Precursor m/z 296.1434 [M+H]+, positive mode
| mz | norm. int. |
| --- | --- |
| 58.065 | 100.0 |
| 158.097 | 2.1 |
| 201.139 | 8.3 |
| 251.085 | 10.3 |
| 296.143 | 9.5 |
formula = C14H21N3O2S
fragments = 251.085 C12H15N2O2S+, 201.139 C13H17N2+, 58.065 C3H8N+
diagnostic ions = 58.065 = dimethyliminium
class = Tryptamines and derivatives
groups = tertiary amine, sulfonamide, benzene ring, indole
smiles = CNS(=O)(=O)Cc1ccc2[nH]cc(CCN(C)C)c2c1
name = sumatriptan
instrument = Orbitrap ID-X
collision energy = NCE 20
